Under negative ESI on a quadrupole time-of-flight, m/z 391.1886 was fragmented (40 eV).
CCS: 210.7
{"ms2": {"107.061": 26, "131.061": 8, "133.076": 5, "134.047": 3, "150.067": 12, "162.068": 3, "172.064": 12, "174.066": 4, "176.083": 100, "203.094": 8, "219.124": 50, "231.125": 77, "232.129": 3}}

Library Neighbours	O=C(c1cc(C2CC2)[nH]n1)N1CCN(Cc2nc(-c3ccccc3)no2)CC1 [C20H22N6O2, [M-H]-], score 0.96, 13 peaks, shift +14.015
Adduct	[M-H]-
Candidate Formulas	C21H24N6O2 (-0.5 ppm), C16H24F4N6O (+2.8 ppm), C11H31ClFN8O2P (-5.5 ppm), C17H32N2O6S (-5.7 ppm), C18H33ClF4S (+7.9 ppm); 86 CHNOPSFCl formulas within 10 ppm
Formula	C21H24N6O2
Fragments	231.125 C12H15N4O-, 219.124 C11H15N4O-, 176.083 C9H10N3O-, 150.067 C7H8N3O-, 107.061 C6H7N2-
Smiles	c1ccc(C)c(-c2noc(CN3CCN(C(=O)c4cc(C5CC5)[nH]n4)CC3)n2)c1
